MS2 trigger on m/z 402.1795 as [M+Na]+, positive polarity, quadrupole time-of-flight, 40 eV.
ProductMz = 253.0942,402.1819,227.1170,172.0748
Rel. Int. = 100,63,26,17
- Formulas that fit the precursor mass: C15H25N9OS (0.0 ppm), C17H28F3N3OS (-0.6 ppm), C22H25N3O3 (+1.8 ppm), C13H30N7O2PS (-4.4 ppm), C18H31ClFNO4 (-6.0 ppm); 58 CHNOPSFCl formulas within 10 ppm
- Anyone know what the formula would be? C22H25N3O3
- Which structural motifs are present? amide, alcohol, urea, benzene ring
- Suggested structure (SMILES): O=C(NCc1cccc(NC(=O)C2CCC2)c1)NC1c2ccccc2CC1O
